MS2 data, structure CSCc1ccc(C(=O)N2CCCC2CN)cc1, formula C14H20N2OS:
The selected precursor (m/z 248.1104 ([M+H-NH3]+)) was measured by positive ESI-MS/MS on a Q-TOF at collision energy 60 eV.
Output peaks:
| m/z | intensità |
| :-: | :-: |
| 89.039 | 33 |
| 90.047 | 100 |
| 91.055 | 7 |
| 103.056 | 3 |
| 118.041 | 42 |
| 131.051 | 5 |
| 131.074 | 4 |
| 145.090 | 3 |
| 149.006 | 3 |
